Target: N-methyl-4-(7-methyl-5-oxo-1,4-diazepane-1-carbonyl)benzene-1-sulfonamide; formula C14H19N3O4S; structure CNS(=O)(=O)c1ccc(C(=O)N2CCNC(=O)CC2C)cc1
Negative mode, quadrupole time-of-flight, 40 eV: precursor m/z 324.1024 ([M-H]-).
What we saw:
83.0260 | 4 = C3H3N2O-; 85.0275 | 8; 93.9948 | 4 = C4NO2-; 106.0661 | 100 = C7H8N-; 127.0871 | 61 = C6H11N2O-; 131.0627 | 12 = C8H7N2-; 133.0522 | 6; 145.0769 | 6 = C9H9N2-; 147.0564 | 6; 148.0755 | 11 = C9H10NO-; 149.0684 | 10; 149.0720 | 25; 170.0271 | 37 = C7H8NO2S-; 174.0916 | 8 = C11H12NO-; 175.0859 | 14 = C10H11N2O-; 192.1154 | 46; 193.1145 | 4; 213.0315 | 5; 218.1296 | 90; 260.1407 | 72
CCS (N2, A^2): 182.1
